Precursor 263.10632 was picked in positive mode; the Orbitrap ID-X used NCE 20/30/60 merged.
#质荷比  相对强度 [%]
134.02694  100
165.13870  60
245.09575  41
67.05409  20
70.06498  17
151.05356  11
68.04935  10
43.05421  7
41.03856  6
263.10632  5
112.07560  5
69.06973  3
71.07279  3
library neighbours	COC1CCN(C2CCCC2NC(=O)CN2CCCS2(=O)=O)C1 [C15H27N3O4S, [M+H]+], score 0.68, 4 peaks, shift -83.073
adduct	[M+H]+
neutral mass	262.0987
formula	C10H18N2O4S
smiles	O=C(O)C1CCC(NS(=O)(=O)N2CCCC2)C1
